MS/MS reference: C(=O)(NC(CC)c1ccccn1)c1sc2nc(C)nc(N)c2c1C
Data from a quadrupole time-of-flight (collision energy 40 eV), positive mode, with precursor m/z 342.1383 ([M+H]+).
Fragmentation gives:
large, >30%:
206.039 137.017 178.044
medium, 5-30%:
120.081 165.012 180.058
small, <5%:
163.033 223.064
Collision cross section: 185.7
